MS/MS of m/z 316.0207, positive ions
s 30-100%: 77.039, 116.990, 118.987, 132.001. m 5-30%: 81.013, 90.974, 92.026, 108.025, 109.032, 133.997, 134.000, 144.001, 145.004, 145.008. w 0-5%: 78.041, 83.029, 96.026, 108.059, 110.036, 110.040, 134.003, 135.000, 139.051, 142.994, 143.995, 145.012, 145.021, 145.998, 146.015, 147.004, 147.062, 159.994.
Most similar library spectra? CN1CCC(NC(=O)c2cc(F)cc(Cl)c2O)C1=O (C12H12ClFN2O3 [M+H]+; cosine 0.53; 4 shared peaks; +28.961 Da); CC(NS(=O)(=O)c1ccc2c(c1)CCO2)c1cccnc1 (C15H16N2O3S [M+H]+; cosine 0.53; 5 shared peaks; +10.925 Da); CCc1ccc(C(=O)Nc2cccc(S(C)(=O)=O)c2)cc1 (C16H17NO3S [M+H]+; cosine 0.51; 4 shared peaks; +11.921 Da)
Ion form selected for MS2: [M+H]+
Possible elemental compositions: C13H11ClFNO3S (+0.6 ppm), C11H7F2N3O4S (+2.8 ppm), C11H10ClF4NOS (+8.4 ppm); 76 CHNOPSFCl formulas within 10 ppm
Top-ranked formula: C13H11ClFNO3S
Which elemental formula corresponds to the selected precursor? C13H12ClFNO3S+
Enter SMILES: O(C)c1ccccc1S(=O)(=O)Nc1ccc(F)c(Cl)c1
MS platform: Bruker timsTOF Pro 2
CE: 60 eV
Collision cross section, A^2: 165.4
